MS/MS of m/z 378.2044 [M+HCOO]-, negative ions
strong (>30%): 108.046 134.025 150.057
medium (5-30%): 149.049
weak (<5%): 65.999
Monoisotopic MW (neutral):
333.2052
Formula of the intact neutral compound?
C18H27N3O3
State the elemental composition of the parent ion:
C19H28N3O5-
Q: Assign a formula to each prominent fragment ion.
150.057 C8H8NO2-; 149.049 C8H7NO2-; 134.025 C7H4NO2-; 108.046 C6H6NO-
Predicted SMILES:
c1c(NC(C)=O)cccc1OCCNC(=O)N(C)C1CCCCC1
MS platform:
Bruker timsTOF Pro 2
CE:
60 eV
CCS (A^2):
192.1
